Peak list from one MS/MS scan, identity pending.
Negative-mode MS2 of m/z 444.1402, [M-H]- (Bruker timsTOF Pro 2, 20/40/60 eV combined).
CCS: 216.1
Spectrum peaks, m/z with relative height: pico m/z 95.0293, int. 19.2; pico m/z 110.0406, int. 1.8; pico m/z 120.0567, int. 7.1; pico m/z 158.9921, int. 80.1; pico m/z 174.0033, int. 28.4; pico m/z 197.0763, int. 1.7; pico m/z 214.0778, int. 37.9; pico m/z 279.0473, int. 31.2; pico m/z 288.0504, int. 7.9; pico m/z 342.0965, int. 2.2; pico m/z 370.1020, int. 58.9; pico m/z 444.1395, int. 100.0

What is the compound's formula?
C22H24FN3O4S
Substructures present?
ester; sulfonamide; benzene ring; pyrazole; aryl fluoride
Suggested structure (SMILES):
CCOC(=O)C(NS(=O)(=O)c1ccc(F)cc1)c1c(C)nn(Cc2ccccc2)c1C
